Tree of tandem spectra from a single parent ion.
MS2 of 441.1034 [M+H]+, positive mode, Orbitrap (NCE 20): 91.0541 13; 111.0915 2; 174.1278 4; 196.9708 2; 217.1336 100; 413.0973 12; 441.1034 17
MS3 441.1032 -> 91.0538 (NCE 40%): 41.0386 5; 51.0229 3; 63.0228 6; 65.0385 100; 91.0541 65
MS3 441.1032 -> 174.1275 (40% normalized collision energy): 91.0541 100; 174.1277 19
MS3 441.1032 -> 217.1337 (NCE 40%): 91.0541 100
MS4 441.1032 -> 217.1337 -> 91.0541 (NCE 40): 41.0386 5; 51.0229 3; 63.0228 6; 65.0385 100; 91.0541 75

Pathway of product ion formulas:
C20H22BrN6O+ -(C13H15BrN6O)-> C7H7+
C20H22BrN6O+ -(C8H6BrN5O)-> C12H16N+
C20H22BrN6O+ -(C7H5BrN4)-> C13H17N2O+ -(C6H10N2O)-> C7H7+
{"formula": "C20H21BrN6O", "smiles": "O=C(NC1CCN(Cc2ccccc2)CC1)c1nnn(-c2ccc(Br)cc2)n1"}
